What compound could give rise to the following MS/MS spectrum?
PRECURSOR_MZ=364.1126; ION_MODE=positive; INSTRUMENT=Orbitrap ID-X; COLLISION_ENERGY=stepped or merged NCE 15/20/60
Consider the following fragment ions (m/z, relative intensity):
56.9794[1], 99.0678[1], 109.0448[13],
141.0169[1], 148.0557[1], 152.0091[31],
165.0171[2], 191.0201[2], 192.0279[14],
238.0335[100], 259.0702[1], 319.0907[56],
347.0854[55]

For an [M+H]+ ion, the uncharged species has mass 364.1126 - 1.0073 = 363.1053 Da.
54 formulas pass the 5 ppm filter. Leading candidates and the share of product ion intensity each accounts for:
C17H18FN3O3S +0.1 ppm, 100%
C12H19ClFN7OS +2.4 ppm, 100%
C11H19FN7O2PS +2.9 ppm, 100%
Result: C17H18FN3O3S (+0.1 ppm, RDBE 10). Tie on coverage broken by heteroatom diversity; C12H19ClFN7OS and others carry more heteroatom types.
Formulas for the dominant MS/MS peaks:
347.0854 C17H16FN2O3S+, loss of ammonia (H3N)
319.0907 C16H16FN2O2S+, loss of formamide (or NH3 + CO) (CH3NO)
192.0279 C10H7FNS+, loss of C7H12N2O3
109.0448 C7H6F+, loss of C10H13N3O3S; fluorobenzyl
Observed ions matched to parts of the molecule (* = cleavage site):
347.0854 *C(=O)C1C(C)OCCN1C(=O)c1csc(Cc2ccccc2F)n1
319.0907 *C1C(C)OCCN1C(=O)c1csc(Cc2ccccc2F)n1
192.0279 *c1csc(Cc2ccccc2F)n1
109.0448 *Cc1ccccc1F
Final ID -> CC1OCCN(C(=O)c2csc(Cc3ccccc3F)n2)C1C(N)=O | C17H18FN3O3S
